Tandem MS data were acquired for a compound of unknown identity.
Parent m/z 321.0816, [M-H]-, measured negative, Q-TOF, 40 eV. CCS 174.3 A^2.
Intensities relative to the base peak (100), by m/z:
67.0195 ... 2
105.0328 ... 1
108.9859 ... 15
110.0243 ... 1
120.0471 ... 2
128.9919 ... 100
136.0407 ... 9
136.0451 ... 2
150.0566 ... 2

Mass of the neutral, [M-H]- basis: 321.0816 + 1.0073 = 322.0889 Da
Accurate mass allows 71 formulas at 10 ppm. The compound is C16H16ClFN2O2 (+1.4 ppm, 9 rings plus double bonds).
Proposed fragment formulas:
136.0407 C7H6NO2-, loss of C9H9ClFN
128.9919 C6H3ClF-, loss of C10H12N2O2
Portions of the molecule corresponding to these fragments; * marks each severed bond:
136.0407 *CC(*)NC(=O)c1ccoc1
128.9919 *c1ccc(Cl)c(F)c1
ID: CN1CCC(NC(=O)c2ccoc2)C1c1ccc(Cl)c(F)c1  FORMULA: C16H16ClFN2O2
